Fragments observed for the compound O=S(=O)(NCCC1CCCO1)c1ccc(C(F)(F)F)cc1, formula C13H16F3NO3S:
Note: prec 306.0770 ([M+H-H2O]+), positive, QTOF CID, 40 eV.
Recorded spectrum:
>30%: [145.027 [C7H4F3+]]
5-30%: [68.049 [C4H6N+],79.053 [C6H7+],82.065 [C5H8N+],125.024,163.041,173.034]
<5%: [81.071 [C6H9+],125.019 [C7H3F2+],208.982]
